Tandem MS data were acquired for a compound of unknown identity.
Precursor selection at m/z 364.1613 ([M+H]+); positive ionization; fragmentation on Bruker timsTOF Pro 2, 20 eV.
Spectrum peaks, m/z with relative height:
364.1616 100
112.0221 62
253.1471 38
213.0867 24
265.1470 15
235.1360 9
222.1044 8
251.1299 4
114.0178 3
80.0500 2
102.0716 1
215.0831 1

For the [M+H]+ case the neutral comes to 364.1613 - 1.0073 = 363.1540 Da.
Of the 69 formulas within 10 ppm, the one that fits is C17H22FN5OS (+3.1 ppm, RDBE 9).
Formulas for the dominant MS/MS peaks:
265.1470 C13H18FN4O+, loss of C4H5NS
235.1360 C12H16FN4+, loss of C5H7NOS
222.1044 C11H13FN3O+, loss of C6H10N2S
213.0867 C10H14FN2S+, loss of C7H9N3O
112.0221 C5H6NS+, loss of C12H17FN4O
Which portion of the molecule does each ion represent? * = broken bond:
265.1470 *CN1CC(F)CC1CN(C)C(=O)c1cnc(C)cn1
222.1044 *C(F)CC(*)CN(C)C(=O)c1cnc(C)cn1
213.0867 *CC1CC(F)CN1Cc1scnc1C
112.0221 *Cc1scnc1C
Note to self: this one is Cc1cnc(C(=O)N(C)CC2CC(F)CN2Cc2scnc2C)cn1, C17H22FN5OS.
